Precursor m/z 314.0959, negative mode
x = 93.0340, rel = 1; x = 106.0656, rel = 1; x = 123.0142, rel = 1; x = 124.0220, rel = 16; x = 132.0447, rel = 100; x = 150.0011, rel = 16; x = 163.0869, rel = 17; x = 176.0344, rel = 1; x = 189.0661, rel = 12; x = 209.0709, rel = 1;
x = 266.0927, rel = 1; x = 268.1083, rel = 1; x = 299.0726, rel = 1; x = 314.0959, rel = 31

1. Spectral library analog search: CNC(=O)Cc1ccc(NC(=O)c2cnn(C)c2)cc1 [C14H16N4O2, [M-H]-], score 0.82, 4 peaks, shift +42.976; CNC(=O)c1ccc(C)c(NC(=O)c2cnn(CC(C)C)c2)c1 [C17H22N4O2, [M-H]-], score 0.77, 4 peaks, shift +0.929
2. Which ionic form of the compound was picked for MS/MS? [M-H]-
3. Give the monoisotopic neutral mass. 315.1041
4. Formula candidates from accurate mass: C13H15F2N3O4 (+0.4 ppm), C9H20ClFN5O2P (+1.5 ppm), C8H16ClF2N7O2 (+3.1 ppm), C16H17N3O2S (-3.1 ppm); 24 CHNOPSFCl formulas within 5 ppm
5. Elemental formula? C16H17N3O2S
6. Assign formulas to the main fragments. 163.0869 C9H11N2O-; 150.0011 C7H4NOS-; 132.0447 C8H6NO-
7. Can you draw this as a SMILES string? CNC(=O)Cc1ccc(NC(=O)c2cccnc2SC)cc1
8. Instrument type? Orbitrap ID-X
9. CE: NCE 30
